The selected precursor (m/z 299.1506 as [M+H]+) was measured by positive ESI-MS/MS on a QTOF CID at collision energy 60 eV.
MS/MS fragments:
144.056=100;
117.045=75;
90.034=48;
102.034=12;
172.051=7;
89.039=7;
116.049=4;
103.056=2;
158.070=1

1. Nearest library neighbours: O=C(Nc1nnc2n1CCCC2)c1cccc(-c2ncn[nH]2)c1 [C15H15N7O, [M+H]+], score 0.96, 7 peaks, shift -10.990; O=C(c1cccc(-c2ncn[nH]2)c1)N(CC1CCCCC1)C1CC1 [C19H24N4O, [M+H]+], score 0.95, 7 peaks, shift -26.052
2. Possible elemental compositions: C16H18N4O2 (+1.2 ppm), C14H23N2O3P (-4.4 ppm), C10H20F2N4O4 (-6.5 ppm), C8H23ClN8S (-7.3 ppm), C10H23ClN4O4 (+8.5 ppm); 27 CHNOPSFCl formulas within 10 ppm
3. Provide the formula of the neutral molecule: C16H18N4O2
4. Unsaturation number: 10
5. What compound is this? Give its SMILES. O=C(c1cccc(-c2ncn[nH]2)c1)N1CCOC2(CCC2)C1
